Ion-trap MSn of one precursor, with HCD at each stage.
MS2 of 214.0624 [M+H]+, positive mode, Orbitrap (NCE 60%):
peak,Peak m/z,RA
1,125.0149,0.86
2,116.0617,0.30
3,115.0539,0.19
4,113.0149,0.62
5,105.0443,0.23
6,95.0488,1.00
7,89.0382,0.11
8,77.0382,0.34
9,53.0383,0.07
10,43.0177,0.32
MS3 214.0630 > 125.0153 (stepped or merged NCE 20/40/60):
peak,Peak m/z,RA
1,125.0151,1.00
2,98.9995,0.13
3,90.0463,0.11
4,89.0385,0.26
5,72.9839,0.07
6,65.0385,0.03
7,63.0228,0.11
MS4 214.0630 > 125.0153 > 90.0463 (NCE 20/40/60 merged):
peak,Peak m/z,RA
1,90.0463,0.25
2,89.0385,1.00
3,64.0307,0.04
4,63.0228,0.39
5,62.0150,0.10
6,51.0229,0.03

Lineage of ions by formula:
C10H13ClNO2+ -(C3H7NO2)-> C7H6Cl+ -(Cl)-> C7H6+
{"formula": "C10H12ClNO2", "class": "Carboxylic acids and derivatives", "smiles": "c1ccc(C(N)(CC)C(=O)O)cc1Cl"}
